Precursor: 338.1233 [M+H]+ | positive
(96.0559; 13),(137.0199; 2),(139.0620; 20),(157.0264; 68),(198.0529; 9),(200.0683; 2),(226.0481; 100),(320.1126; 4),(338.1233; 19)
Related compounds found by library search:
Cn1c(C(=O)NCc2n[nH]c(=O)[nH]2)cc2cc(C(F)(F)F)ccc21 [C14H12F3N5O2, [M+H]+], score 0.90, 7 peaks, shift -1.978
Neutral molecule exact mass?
337.1150
Empirical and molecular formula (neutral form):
C15H14F3N5O
For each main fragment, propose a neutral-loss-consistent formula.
320.1126 C15H13F3N5+, 226.0481 C11H7F3NO+, 198.0529 C10H7F3N+, 139.0620 C5H7N4O+, 96.0559 C4H6N3+
SMILES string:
Cn1c(C(=O)NCCc2nnc[nH]2)cc2cc(C(F)(F)F)ccc21
Which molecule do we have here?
1-methyl-N-[2-(4H-1,2,4-triazol-3-yl)ethyl]-5-(trifluoromethyl)-1H-indole-2-carboxamide
Which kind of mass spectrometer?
Bruker timsTOF Pro 2
CE:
20/40/60 eV combined
Collision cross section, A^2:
182.9
